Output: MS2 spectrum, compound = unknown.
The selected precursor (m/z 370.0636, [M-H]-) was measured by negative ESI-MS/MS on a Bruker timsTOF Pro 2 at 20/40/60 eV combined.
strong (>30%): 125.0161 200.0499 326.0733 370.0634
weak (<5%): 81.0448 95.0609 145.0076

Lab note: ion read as [M-H]-, so M = 370.0636 + 1.0073 = 371.0709 Da.
formula_candidates=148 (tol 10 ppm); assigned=C15H18ClN3O4S; error=+0.6 ppm; rdbe=8
Working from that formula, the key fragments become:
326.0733 C14H17ClN3O2S-, loss of carbon dioxide (CO2)
200.0499 C7H10N3O2S-, loss of C8H7ClO2
145.0076 C4H5N2O2S-, loss of C11H12ClNO2
125.0161 C7H6Cl-, loss of C8H11N3O4S
Fragmentation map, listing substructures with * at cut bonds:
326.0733 *c1cnn(C)c1S(=O)(=O)NC(C)(C)Cc1ccccc1Cl
200.0499 *c1cnn(C)c1S(=O)(=O)NC(*)(C)C
145.0076 *c1cnn(C)c1S(*)(=O)=O
125.0161 *Cc1ccccc1Cl
In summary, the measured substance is Cn1ncc(C(=O)O)c1S(=O)(=O)NC(C)(C)Cc1ccccc1Cl, of composition C15H18ClN3O4S.
